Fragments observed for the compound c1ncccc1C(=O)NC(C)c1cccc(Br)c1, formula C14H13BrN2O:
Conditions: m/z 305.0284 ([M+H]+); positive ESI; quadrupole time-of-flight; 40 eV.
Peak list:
dominant, above 30% of base peak | 123.056 [C6H7N2O+] / 80.050 [C5H6N+]
intermediate, 5-30% | 108.045 [C6H6NO+] / 106.029 [C6H4NO+] / 96.045 / 78.034 [C5H4N+]
minor, below 5% | 104.063 [C8H8+]
CCS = 172.4
